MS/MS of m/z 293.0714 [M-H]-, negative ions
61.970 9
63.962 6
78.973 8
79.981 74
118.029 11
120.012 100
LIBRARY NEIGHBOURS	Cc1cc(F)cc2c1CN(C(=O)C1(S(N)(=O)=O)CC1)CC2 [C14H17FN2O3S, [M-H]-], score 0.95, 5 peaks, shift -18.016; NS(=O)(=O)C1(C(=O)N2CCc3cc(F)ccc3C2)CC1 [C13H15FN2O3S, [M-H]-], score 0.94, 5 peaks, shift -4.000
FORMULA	C12H14N4O3S
GROUPS	phenol; sulfonamide; benzene ring
SMILES	O=S(=O)(NCc1cn(-c2ccc(O)cc2)nn1)C1CC1
INSTRUMENT	Orbitrap ID-X
COLLISION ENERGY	60% (normalized)
